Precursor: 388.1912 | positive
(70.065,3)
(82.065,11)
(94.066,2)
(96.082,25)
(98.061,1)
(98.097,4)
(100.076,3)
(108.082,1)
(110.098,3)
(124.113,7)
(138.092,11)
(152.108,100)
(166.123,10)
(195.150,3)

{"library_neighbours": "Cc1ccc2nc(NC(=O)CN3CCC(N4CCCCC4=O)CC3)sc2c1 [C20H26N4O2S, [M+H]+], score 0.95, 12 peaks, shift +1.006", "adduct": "[M+H]+", "formula": "C20H26ClN5O", "fragments": "195.150 C11H19N2O+; 166.123 C10H16NO+; 152.108 C9H14NO+; 138.092 C8H12NO+; 124.113 C8H14N+; 98.097 C6H12N+; 96.082 C6H10N+; 82.065 C5H8N+", "smiles": "Cn1c(CN2CCC(N3CCCCC3=O)CC2)nnc1-c1ccc(Cl)cc1", "instrument": "Bruker timsTOF Pro 2", "collision_energy": "60 eV", "ccs": "198.2"}
